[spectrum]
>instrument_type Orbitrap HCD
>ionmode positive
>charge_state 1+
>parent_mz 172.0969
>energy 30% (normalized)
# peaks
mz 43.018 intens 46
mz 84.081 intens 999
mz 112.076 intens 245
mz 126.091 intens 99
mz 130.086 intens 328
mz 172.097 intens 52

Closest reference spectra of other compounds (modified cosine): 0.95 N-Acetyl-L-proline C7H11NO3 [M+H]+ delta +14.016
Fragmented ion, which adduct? [M+H]+
Which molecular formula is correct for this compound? C8H13NO3
Any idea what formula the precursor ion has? C8H14NO3+
Total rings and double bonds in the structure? 3
Detected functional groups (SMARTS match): carboxylic acid; amide; pyrrolidine
Deduced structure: CC(=O)N1CCC(C)(C(=O)O)C1
